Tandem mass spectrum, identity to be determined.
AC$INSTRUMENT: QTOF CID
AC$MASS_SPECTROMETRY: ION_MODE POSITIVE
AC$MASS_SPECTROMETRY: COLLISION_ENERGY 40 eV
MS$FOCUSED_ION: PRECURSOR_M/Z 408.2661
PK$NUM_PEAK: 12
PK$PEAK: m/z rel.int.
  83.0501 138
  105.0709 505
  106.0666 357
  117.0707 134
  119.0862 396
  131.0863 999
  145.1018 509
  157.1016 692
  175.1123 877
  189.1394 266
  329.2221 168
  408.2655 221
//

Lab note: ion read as [M+H]+, so M = 408.2661 - 1.0073 = 407.2588 Da.
Taking C25H33N3O2 from the 39 candidates at 10 ppm (+3.8 ppm error, RDBE 11).
The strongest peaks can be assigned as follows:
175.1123 C12H15O+, loss of C13H19N3O
157.1016 C12H13+, loss of C13H21N3O2
145.1018 C11H13+, loss of C14H21N3O2
131.0863 C10H11+, loss of C15H23N3O2
119.0862 C9H11+, loss of C16H23N3O2
106.0666 C7H8N+, loss of C18H26N2O2
105.0709 C8H9+, loss of C17H25N3O2
Hence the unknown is Cc1ccccc1C1(C(=O)NC2CCN(C(C)c3ccncc3)CC2)CCOCC1, corresponding to C25H33N3O2.
